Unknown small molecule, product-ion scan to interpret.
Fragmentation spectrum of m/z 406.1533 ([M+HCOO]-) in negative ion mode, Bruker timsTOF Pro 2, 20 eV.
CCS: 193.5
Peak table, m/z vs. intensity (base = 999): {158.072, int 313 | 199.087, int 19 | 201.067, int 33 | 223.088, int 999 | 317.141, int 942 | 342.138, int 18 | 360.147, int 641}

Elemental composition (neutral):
C20H19N5O2
Suggested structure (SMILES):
Cc1c(C(=O)N2CCc3ccccc3C2C(N)=O)cnn1-c1ccncc1
Identified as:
2-[5-methyl-1-(pyridin-4-yl)-1H-pyrazole-4-carbonyl]-1,2,3,4-tetrahydroisoquinoline-1-carboxamide
